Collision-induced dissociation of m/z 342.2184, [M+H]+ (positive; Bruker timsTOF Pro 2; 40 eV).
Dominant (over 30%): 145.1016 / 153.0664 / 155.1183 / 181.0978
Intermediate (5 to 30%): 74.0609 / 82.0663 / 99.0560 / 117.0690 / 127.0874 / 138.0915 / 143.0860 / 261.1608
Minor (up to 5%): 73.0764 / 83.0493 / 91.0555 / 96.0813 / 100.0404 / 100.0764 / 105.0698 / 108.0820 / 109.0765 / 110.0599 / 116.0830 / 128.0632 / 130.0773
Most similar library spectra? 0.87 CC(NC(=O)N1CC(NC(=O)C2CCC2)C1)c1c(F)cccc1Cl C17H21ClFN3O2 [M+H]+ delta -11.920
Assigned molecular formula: C20H27N3O2
Which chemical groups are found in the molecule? amide, urea, benzene ring
Report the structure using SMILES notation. CC1(CNC(=O)N2CC(NC(=O)C3CCC3)C2)Cc2ccccc2C1
